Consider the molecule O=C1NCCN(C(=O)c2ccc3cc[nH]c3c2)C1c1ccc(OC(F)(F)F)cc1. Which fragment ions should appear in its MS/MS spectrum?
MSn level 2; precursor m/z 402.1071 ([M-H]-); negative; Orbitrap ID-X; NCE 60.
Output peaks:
strong (>30%): 41.998 84.990 115.042
medium (5-30%): 116.050 141.045
